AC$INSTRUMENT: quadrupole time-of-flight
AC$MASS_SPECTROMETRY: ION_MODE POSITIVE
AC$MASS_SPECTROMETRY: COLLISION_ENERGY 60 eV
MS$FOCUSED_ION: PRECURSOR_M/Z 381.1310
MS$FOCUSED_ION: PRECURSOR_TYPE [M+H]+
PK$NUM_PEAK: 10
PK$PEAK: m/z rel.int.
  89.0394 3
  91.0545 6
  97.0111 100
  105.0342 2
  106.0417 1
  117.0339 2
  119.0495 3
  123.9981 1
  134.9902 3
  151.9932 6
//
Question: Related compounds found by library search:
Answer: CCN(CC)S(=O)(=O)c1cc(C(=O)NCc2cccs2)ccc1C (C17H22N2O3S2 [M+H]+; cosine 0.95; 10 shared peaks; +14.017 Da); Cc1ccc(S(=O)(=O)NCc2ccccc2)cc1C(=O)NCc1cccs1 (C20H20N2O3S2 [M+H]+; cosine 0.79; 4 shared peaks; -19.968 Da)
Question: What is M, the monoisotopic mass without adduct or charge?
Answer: 380.1228
Question: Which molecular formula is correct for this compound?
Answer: C18H24N2O3S2
Question: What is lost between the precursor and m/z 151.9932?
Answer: C11H21N2OS
Question: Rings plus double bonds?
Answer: 8
Question: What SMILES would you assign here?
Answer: CCN(CC)S(=O)(=O)c1cc(C(=O)N(C)Cc2cccs2)ccc1C
